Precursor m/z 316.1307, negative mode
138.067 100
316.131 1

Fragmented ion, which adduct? [M-H]-. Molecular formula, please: C16H19N3O4. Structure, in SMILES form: c1c(C)[nH]c(CNC(=O)Cc2ccc(OC)c(OC)c2)nc1=O. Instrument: Orbitrap ID-X. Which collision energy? 30% (normalized).
